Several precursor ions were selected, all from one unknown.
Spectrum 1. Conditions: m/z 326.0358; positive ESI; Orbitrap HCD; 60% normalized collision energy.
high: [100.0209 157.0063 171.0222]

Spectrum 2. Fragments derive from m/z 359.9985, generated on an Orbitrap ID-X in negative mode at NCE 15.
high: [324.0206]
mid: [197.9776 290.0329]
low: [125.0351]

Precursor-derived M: 325.0285 from 326.0358 as [M+H]+, 325.0291 from 359.9985 as [M+Cl]-.
Formula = C13H12ClN3O3S
Fragments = from the [M+H]+ precursor, 171.0222 C6H7N2O2S+, 157.0063 C5H5N2O2S+
Smiles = O=C(CSCc1cc(=O)[nH]c(=O)[nH]1)Nc1ccc(Cl)cc1
Name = N-(4-chlorophenyl)-2-{[(2,6-dioxo-1,2,3,6-tetrahydro-4-pyrimidinyl)methyl]sulfanyl}acetamide
